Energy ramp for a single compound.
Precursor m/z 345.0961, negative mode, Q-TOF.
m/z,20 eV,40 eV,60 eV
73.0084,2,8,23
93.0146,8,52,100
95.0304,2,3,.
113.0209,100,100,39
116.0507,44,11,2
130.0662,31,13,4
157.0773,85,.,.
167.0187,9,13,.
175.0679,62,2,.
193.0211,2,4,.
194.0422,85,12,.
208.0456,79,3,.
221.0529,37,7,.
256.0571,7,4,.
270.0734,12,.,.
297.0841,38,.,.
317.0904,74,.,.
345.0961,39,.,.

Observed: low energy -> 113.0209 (C6H3F2-) base peak; high energy -> 93.0146 (C6H2F-) base peak.
Question: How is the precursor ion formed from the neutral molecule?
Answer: [M-H]-
Question: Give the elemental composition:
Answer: C17H13F3N4O
Question: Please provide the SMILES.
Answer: Cc1c(NC(=O)c2cc(F)cc(F)c2)nnn1Cc1ccccc1F
